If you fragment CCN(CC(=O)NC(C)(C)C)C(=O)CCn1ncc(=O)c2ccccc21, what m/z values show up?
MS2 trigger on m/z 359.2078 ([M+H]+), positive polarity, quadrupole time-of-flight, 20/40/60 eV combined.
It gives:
359.2089 (27), 286.1195 (22), 213.1602 (15), 201.0666 (100), 159.0559 (84), 140.0710 (84), 132.0451 (80), 112.0761 (27)
CCS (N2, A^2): 180.3
